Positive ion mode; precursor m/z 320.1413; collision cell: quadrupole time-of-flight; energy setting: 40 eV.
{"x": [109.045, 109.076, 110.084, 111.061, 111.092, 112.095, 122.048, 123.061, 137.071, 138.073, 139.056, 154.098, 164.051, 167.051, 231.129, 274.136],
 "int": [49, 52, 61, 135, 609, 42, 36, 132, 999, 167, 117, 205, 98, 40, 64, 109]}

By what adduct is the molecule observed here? [M+H]+
So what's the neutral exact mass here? 319.1332
Possible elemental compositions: C11H21F4N3OS (-0.4 ppm), C16H18FN3O3 (+2.5 ppm), C16H21N3O2S (-4.5 ppm), C11H21N5O4S (+8.1 ppm); 44 CHNOPSFCl formulas within 10 ppm
Which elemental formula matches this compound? C16H18FN3O3
Give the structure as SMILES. Cc1cc(C(NC(=O)c2c(C)nn(C)c2C)C(=O)O)ccc1F
Putative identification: 2-(4-fluoro-3-methylphenyl)-2-[(1,3,5-trimethyl-1H-pyrazol-4-yl)formamido]acetic acid
